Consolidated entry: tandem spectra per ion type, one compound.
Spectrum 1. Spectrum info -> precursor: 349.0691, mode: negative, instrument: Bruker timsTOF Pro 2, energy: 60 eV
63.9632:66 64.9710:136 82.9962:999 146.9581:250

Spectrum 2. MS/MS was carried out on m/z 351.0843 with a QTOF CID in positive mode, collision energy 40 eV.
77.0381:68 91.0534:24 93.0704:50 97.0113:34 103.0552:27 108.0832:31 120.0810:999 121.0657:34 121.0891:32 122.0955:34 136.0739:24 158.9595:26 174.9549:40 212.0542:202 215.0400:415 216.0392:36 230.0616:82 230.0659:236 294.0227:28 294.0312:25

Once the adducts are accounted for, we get 350.0764 from 349.0691 as [M-H]-, 350.0770 from 351.0843 as [M+H]+.
What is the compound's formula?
C16H18N2O3S2
Fragment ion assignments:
from the [M-H]- precursor, 146.9581 C4H3O2S2-, 82.9962 C4H3S-, 64.9710 HO2S-, 63.9632 O2S-
Structure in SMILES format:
Cc1cccc(NC(=O)c2sccc2S(=O)(=O)NC2CC2)c1C
